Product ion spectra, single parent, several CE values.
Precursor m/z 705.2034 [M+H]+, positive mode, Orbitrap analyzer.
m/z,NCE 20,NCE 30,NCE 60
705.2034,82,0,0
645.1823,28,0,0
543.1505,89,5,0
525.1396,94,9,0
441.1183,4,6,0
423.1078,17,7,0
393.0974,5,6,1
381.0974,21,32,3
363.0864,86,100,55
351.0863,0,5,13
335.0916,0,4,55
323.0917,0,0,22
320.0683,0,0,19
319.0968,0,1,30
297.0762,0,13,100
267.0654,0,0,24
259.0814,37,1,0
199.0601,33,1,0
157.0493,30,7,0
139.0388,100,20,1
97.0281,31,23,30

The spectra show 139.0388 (C7H7O3+) as the strongest signal at low energy, with 297.0762 (C17H13O5+) taking its place at high energy.
- Label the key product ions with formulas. 645.1823 C31H33O15+, 543.1505 C27H27O12+, 525.1396 C27H25O11+, 423.1078 C23H19O8+, 381.0974 C21H17O7+, 363.0864 C21H15O6+, 351.0863 C20H15O6+, 335.0916 C20H15O5+
- Formula: C33H36O17
- Likely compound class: Flavonoids / Flavonoid glycosides
- Translate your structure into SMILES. COc1c(C2OCC(OC(C)=O)C(OC(C)=O)C2OC(C)=O)c(O)cc2oc(-c3ccc(OC4OC(CO)C(O)C(O)C4O)cc3)cc(=O)c12
